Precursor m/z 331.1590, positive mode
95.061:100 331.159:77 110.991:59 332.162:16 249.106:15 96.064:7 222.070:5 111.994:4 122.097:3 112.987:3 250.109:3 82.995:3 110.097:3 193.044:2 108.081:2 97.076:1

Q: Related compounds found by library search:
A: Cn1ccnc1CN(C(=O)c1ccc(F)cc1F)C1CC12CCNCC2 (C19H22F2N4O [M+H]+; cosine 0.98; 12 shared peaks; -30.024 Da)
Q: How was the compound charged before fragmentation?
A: [M+H]+
Q: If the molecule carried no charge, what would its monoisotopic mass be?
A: 330.1514
Q: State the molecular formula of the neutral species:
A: C17H22N4OS
Q: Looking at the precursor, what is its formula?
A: C17H23N4OS+
Q: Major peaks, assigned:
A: 249.106 C13H17N2OS+, 222.070 C10H12N3OS+, 122.097 C8H12N+, 110.991 C5H3OS+, 95.061 C5H7N2+
Q: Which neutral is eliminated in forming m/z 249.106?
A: C4H6N2
Q: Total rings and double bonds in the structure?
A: 9
Q: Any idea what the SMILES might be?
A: C1(N(Cc2nccn2C)C(=O)c2cccs2)CC12CCNCC2
Q: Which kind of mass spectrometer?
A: Bruker timsTOF Pro 2
Q: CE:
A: 20/40/60 eV combined
Q: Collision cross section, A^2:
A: 176.2
